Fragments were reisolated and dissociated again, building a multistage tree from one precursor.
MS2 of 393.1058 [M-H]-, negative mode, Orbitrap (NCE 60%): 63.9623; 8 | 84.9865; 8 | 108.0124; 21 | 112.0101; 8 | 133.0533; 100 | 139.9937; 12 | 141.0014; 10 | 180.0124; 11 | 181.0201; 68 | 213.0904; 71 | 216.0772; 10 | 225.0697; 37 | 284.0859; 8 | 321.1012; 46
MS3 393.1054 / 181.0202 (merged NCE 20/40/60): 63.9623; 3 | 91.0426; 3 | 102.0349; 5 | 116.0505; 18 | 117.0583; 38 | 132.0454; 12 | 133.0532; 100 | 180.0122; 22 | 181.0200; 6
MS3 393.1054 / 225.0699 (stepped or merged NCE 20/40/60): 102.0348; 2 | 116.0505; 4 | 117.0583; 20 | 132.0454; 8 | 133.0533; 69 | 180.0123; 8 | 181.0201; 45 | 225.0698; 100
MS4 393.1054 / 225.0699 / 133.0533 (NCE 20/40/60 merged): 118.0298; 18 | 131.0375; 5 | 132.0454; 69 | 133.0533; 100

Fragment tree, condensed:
C17H21N4O3S2-, minus C9H14N3OS gives C8H7NO2S-
C17H21N4O3S2-, minus C7H8N2OS gives C10H13N2O2S-
Assigned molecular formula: C17H22N4O3S2
Structure, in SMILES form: Cc1cnc(NC(=O)c2cc(S(=O)(=O)N(C)C)ccc2N2CCCC2)s1
